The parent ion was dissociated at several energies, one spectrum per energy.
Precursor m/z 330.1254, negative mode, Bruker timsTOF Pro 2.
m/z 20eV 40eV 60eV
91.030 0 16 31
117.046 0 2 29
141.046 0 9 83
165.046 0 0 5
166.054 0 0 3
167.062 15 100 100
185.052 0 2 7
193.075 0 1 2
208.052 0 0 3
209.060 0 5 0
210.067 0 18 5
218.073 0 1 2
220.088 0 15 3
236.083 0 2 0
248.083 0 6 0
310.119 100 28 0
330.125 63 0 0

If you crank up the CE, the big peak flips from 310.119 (C17H16N3O3-) to 167.062 (C11H7N2-).
{"adduct": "[M-H]-", "formula": "C17H18FN3O3", "smiles": "O=C(NCC1COCCO1)c1cccnc1Nc1ccccc1F"}
